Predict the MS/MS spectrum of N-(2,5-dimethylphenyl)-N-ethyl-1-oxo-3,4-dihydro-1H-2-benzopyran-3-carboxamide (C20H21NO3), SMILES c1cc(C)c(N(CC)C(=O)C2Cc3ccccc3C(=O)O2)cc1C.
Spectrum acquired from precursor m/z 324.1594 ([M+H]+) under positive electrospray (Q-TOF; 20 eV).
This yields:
tall, > 30 %: [176.1075 [C11H14NO+], 306.1488 [C20H20NO2+], 324.1594 [C20H22NO3+]]
medium, 5–30 %: [148.0761 [C9H10NO+], 150.1282 [C10H16N+], 188.1078 [C12H14NO+], 250.1589 [C18H20N+], 262.1595 [C19H20N+], 278.1542 [C19H20NO+]]
CCS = 175.1
